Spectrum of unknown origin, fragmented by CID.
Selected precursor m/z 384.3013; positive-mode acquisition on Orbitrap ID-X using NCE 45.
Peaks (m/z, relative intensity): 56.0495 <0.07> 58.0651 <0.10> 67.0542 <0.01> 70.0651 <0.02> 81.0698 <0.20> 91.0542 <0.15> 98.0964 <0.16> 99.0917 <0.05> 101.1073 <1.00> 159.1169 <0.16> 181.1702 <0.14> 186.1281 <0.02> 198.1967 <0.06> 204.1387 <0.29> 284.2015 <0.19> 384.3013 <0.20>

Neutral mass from [M+H]+: 384.3013 - 1.0073 = 383.2940 Da.
Neutral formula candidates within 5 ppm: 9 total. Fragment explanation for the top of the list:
C16H39ClFN7 +0.2 ppm, 60%
C24H37N3O +0.9 ppm, 100%
C14H35F2N9O +2.0 ppm, 63%
C21H38FN3O2 -2.0 ppm, 75%
C17H34FN9 +5.0 ppm, 81%
m/z 204.1387 fits C24H37N3O (as C13H18NO+) and rules out C17H34FN9.
Fragment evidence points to C24H37N3O; deviation +0.9 ppm, 8 rings plus double bonds.
Which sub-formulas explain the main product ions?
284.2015 C19H26NO+, loss of C5H12N2
204.1387 C13H18NO+, loss of C11H20N2
181.1702 C11H21N2+, loss of C13H17NO
159.1169 C12H15+, loss of C12H23N3O
101.1073 C5H13N2+, loss of C19H25NO
98.0964 C6H12N+, loss of C18H26N2O
91.0542 C7H7+, loss of C17H31N3O; benzyl/tropylium
81.0698 C6H9+, loss of C18H29N3O
58.0651 C3H8N+, loss of C21H30N2O
Putative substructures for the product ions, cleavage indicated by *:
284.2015 *C1CCC(NC(=O)C2CCC(c3ccccc3)CC2)CC1
204.1387 *NC(=O)C1CCC(c2ccccc2)CC1
181.1702 *C1CCC(N2CCN(C)CC2)CC1
159.1169 *C1CCC(c2ccccc2)CC1
Formula C24H37N3O - structure CN1CCN(C2CCC(NC(=O)C3CCC(c4ccccc4)CC3)CC2)CC1.
